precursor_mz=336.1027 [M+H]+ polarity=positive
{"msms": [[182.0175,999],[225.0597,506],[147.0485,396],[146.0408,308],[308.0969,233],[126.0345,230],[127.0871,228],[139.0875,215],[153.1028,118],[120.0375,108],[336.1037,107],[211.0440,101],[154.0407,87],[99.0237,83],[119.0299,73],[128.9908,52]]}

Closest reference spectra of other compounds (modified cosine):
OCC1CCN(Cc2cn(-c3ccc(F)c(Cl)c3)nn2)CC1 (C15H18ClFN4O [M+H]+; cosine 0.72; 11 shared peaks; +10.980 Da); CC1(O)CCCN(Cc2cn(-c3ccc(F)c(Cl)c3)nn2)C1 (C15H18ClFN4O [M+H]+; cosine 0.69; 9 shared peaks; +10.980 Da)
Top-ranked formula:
C15H15ClFN5O
Q: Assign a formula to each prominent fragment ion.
139.0875 C7H11N2O+; 128.9908 C6H3ClF+; 127.0871 C6H11N2O+
Which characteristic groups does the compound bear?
tertiary amine; benzene ring; aryl fluoride; aryl chloride
Chemical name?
{[1-(3-chloro-4-fluorophenyl)-1H-1,2,3-triazol-4-yl]methyl}(methyl)[(5-methyl-1,2-oxazol-3-yl)methyl]amine
In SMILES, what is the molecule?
Cc1cc(CN(C)Cc2cn(-c3ccc(F)c(Cl)c3)nn2)no1
Which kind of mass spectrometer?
Bruker timsTOF Pro 2
Which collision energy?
20/40/60 eV combined
CCS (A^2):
180.8
